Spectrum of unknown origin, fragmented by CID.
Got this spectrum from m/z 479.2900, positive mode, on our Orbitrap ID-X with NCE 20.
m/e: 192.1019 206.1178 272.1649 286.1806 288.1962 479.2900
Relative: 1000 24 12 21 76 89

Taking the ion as [M+H]+, the neutral mass is 479.2900 - 1.0073 = 478.2827 Da.
Filtering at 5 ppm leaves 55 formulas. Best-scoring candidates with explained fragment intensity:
C24H39ClN6O2 +0.9 ppm, 100%
C29H38N2O4 -0.9 ppm, 100%
C23H39N6O3P +1.2 ppm, 100%
Result: C29H38N2O4 (-0.9 ppm, RDBE 12). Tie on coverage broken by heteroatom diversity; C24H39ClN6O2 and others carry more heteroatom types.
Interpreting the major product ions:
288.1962 C18H26NO2+, loss of C11H13NO2
192.1019 C11H14NO2+, loss of C18H25NO2
Each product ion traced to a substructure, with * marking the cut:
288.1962 *CC1=C(CC)CN2CCc3cc(OC)c(OC)cc3C2C1
192.1019 *C1NCCc2cc(OC)c(OC)cc21
Output: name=Dehydroemetine; formula=C29H38N2O4; smiles=CCC1=C(CC2NCCc3cc(OC)c(OC)cc32)CC2c3cc(OC)c(OC)cc3CCN2C1
